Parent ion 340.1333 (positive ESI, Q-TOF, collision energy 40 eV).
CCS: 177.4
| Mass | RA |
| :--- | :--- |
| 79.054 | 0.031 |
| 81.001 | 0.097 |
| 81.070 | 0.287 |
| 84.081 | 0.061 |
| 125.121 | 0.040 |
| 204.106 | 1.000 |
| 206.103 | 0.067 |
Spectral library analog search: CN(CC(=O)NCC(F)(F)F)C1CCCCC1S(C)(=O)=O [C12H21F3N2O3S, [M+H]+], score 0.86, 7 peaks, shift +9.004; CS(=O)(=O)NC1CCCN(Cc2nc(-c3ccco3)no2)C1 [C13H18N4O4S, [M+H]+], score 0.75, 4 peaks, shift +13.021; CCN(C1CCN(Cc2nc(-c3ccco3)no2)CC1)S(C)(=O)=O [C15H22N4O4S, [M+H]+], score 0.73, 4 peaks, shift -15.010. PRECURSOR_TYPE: [M+H]+. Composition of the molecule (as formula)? C15H21N3O4S. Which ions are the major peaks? 204.106 C9H18NO2S+; 125.121 C8H15N+; 84.081 C5H10N+; 81.070 C6H9+; 81.001 CH5O2S+. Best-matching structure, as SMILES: o1ccc(-c2noc(CN(C)C3CCCCC3S(C)(=O)=O)n2)c1.
